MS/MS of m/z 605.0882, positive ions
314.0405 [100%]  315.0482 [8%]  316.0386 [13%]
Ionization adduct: [2M+Na]+
What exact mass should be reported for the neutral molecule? 291.0500
Formula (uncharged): C13H13N3OS2
What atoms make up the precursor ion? C26H26N6NaO2S4+
Instrument: Bruker timsTOF Pro 2
CE: 20 eV
Collision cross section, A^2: 222.0
